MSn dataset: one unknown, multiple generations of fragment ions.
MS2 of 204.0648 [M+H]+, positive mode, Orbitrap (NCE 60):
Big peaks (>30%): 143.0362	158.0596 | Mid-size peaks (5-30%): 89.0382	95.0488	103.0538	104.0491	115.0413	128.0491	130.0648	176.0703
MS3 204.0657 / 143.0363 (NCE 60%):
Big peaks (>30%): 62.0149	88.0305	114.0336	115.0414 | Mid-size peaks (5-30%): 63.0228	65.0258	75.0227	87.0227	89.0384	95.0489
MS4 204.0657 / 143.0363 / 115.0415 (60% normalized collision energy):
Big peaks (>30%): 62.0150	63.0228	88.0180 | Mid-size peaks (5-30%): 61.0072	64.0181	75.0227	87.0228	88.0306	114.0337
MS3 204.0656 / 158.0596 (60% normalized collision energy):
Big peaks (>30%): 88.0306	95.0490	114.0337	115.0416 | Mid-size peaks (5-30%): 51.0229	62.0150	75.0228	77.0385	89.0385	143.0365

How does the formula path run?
C11H10NO3+, minus C2H5O2 gives C9H5NO+, minus CO gives C8H5N+
C11H10NO3+, minus CH2O2 gives C10H8NO+
Q: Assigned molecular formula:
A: C11H9NO3
Q: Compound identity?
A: 6-methoxyquinoline-2-carboxylic Acid
Q: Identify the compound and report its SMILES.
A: COc1ccc2nc(C(=O)O)ccc2c1
